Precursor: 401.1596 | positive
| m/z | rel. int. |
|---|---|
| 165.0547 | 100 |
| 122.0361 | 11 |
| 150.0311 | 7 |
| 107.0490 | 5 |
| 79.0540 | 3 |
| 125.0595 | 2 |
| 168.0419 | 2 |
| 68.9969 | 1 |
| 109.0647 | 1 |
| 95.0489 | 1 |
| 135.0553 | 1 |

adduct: [M+H]+
formula: C22H24O7
fragments: 165.0547 C9H9O3+; 150.0311 C8H6O3+; 122.0361 C7H6O2+; 107.0490 C7H7O+
class: Organoheterocyclic compounds > Azaphilones
name: Kasanosin C
smiles: CC=CC1=CC2=C(CO1)C(=O)C(C)(OC(=O)c1c(C)cc(O)cc1OC)C(O)C2
instrument: Orbitrap ID-X
collision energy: NCE 60
